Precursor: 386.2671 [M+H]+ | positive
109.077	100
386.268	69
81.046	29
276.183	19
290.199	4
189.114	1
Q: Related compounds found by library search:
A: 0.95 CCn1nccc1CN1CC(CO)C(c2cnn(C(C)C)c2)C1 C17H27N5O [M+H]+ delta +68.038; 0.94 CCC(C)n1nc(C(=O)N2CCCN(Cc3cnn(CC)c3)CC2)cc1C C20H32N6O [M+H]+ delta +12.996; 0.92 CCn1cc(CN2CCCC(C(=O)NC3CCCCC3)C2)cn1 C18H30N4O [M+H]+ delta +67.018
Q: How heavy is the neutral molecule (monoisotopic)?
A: 385.2590
Q: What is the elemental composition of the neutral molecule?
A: C20H31N7O
Q: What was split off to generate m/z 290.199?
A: C5H8N2
Q: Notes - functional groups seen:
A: amide; primary amine; pyrrolidine; pyrazole; pyrimidine
Q: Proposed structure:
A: CCn1cc(CN(C(=O)c2nc(C)c(C)c(N3CCC(N)C3)n2)C(C)C)cn1
Q: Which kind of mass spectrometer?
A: Bruker timsTOF Pro 2
Q: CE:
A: 20/40/60 eV combined
Q: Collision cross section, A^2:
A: 196.6
